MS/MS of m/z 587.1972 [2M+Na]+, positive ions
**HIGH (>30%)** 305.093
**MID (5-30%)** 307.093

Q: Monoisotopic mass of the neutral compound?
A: 282.1038
Q: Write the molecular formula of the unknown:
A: C13H18N2O3S
Q: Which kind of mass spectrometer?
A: Bruker timsTOF Pro 2
Q: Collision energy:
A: 20/40/60 eV combined
Q: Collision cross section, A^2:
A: 240.8
